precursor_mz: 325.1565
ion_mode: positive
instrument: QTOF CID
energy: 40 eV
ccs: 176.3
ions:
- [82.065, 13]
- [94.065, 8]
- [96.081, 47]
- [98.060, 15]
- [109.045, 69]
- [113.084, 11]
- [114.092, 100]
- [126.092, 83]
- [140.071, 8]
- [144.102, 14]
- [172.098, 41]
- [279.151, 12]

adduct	[M+H]+
formula	C16H21FN2O4
fragments	172.098 C8H14NO3+, 144.102 C7H14NO2+, 126.092 C7H12NO+, 114.092 C6H12NO+, 109.045 C7H6F+, 98.060 C5H8NO+, 96.081 C6H10N+, 82.065 C5H8N+
smiles	COCC1(C(=O)O)CCCN1CC(=O)NCc1ccc(F)cc1
name	1-({[(4-fluorophenyl)methyl]carbamoyl}methyl)-2-(methoxymethyl)pyrrolidine-2-carboxylic acid
